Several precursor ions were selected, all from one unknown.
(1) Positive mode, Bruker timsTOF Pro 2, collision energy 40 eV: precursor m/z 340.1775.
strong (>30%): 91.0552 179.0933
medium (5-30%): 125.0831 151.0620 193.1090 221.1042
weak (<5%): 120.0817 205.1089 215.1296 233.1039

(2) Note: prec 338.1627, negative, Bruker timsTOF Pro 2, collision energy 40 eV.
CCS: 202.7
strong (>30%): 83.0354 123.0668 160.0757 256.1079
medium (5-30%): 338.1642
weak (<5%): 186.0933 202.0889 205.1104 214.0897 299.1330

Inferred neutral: 339.1702 from 340.1775 as [M+H]+, 339.1700 from 338.1627 as [M-H]-
Q: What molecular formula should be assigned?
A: C18H21N5O2
Q: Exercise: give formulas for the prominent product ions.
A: from the [M-H]- precursor, 205.1104 C10H13N4O-, 186.0933 C12H12NO-, 160.0757 C10H10NO-, 123.0668 C5H7N4-, 83.0354 C2H3N4-
Q: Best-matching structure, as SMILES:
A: O=C(Nc1nncn1C1CC1)C1CCC(=O)N(Cc2ccccc2)C1
Q: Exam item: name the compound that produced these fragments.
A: 1-benzyl-N-(4-cyclopropyl-4H-1,2,4-triazol-3-yl)-6-oxopiperidine-3-carboxamide
